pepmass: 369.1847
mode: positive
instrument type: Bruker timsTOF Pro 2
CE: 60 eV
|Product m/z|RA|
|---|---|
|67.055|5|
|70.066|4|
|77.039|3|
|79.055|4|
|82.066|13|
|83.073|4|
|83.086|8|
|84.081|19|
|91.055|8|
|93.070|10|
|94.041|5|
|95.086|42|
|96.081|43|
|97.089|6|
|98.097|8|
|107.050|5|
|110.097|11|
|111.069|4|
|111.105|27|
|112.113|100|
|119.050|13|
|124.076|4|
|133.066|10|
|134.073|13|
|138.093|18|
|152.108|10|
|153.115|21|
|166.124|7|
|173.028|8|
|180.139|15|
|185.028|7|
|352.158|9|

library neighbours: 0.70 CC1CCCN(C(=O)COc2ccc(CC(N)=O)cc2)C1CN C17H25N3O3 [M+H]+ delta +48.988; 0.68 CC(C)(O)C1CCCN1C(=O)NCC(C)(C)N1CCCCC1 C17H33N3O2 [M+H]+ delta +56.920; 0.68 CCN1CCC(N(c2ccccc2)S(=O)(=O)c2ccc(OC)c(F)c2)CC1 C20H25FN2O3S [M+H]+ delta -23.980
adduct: [M+H]+
formula: C18H28N2O4S
smiles: CC1CCCN(C(=O)CCCOc2ccc(S(C)(=O)=O)cc2)C1CN
name: 1-[2-(aminomethyl)-3-methylpiperidin-1-yl]-4-(4-methanesulfonylphenoxy)butan-1-one
